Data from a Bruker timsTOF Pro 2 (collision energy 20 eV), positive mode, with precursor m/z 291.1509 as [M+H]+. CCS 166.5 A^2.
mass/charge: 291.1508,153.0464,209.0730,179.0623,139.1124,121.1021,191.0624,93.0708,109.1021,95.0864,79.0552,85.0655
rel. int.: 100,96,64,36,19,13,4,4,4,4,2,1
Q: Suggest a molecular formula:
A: C16H19FN2O2
Q: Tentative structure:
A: Fc1ccc2oc(NC3CCOC4(CCCC4)C3)nc2c1
